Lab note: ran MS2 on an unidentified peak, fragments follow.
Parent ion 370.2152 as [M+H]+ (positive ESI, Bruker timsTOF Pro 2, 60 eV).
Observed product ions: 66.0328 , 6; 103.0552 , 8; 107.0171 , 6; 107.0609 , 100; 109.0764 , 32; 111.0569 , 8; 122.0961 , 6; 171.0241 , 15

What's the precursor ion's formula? C18H32N3O3S+
MS2 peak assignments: 122.0961 C8H12N+; 109.0764 C6H9N2+; 107.0609 C6H7N2+; 107.0171 C3H7O2S+; 66.0328 C4H4N+
The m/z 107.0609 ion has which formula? C6H7N2+
What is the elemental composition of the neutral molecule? C18H31N3O3S
Anyone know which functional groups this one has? amide, sulfone, pyrazole
What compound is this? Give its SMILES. n1cc(C2CS(=O)(=O)CCCN2C(=O)CC(CC)CCCC)cn1C
